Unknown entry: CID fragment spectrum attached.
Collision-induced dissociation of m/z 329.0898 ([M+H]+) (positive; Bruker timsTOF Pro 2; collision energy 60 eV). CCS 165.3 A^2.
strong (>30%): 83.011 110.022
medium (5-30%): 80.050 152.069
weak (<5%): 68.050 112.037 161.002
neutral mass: 328.0817
precursor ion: C10H16F3N4O3S+
fragments: 152.069 C6H9F3N+; 110.022 C3H3F3N+; 83.011 C2H2F3+
formula: C10H15F3N4O3S
rdbe: 4
groups: secondary amine; sulfonamide; trifluoromethyl
smiles: Cc1onc(N)c1S(=O)(=O)NC1CC(NCC(F)(F)F)C1
